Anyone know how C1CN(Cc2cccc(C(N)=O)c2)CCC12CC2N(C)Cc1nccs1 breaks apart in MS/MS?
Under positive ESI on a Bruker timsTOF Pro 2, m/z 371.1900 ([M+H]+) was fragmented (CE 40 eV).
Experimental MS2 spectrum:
Strong (over 30%) | 80.051 81.058 109.089 134.060 243.148
Medium (5 to 30%) | 73.048 77.039 79.053 80.062 81.071 102.126 111.090 116.050 124.115 129.070 149.045 177.107 197.098 215.121 315.130
CCS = 191.4
